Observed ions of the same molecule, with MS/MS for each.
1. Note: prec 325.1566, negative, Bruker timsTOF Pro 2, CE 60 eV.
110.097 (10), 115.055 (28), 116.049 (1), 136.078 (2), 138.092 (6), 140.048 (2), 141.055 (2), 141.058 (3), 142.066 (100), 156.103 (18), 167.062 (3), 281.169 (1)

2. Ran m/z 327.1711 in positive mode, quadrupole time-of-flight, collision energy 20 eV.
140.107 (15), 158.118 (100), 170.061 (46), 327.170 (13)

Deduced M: 326.1639 from 325.1566 as [M-H]-, 326.1638 from 327.1711 as [M+H]+.
Formula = C19H22N2O3
Fragments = from the [M-H]- precursor, 156.103 C8H14NO2-, 142.066 C10H8N-, 138.092 C8H12NO-, 110.097 C7H12N-
Smiles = O=C(O)CCC1CCCCN1C(=O)c1ccc(-c2ccccc2)[nH]1
Name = 3-[1-(5-phenyl-1H-pyrrole-2-carbonyl)piperidin-2-yl]propanoic acid
